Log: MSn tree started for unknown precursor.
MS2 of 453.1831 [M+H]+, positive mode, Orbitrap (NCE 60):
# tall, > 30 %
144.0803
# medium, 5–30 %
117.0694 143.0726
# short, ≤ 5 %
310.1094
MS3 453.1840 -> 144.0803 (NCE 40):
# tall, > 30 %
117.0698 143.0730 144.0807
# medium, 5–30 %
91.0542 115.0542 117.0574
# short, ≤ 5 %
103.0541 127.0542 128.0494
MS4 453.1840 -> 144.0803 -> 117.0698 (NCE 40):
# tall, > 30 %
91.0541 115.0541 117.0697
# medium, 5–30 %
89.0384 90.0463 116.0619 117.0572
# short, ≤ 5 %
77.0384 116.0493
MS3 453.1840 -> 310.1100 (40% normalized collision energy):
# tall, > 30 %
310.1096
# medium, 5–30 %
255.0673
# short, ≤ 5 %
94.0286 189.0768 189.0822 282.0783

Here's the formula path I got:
C26H22FN6O+ -(C16H12FN5O)-> C10H10N+ -(CHN)-> C9H9+
C26H22FN6O+ -(C10H9N)-> C16H13FN5O+
formula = C26H21FN6O
smiles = CCc1nn2c(nnc3c(=O)n(CCc4c[nH]c5ccccc45)ccc32)c1-c1ccc(F)cc1
